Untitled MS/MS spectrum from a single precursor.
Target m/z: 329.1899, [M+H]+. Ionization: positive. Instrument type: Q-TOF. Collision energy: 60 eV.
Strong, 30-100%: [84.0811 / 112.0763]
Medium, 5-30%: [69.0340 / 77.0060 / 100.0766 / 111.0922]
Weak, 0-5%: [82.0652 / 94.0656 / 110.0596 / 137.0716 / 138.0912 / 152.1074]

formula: C16H28N2O3S
smiles: CC(C)(C)S(=O)CCNC(=O)C1CCCN(C(=O)C2CC2)C1
